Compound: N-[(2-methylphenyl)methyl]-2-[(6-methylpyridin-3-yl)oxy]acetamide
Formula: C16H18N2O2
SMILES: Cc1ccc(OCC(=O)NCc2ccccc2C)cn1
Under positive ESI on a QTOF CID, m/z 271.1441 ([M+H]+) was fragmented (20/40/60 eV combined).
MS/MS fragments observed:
77.039:0.029 "C6H5+"
82.066:0.035 "C5H8N+"
94.029:0.027 "C5H4NO+"
103.054:0.020 "C8H7+"
105.070:0.177 "C8H9+"
110.061:1.000 "C6H8NO+"
150.055:0.050 "C8H8NO2+"
271.145:0.922 "C16H19N2O2+"
